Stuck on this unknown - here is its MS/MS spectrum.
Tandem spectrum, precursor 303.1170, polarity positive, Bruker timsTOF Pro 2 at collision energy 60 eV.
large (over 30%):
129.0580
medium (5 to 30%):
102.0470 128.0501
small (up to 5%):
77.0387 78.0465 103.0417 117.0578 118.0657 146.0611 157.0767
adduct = [M+H]+
fragments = 129.0580 C9H7N+, 128.0501 C9H6N+
formula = C16H18N2O2S
name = 6-{2-azaspiro[3.4]octane-2-sulfonyl}quinoline
smiles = O=S(=O)(c1ccc2ncccc2c1)N1CC2(CCCC2)C1
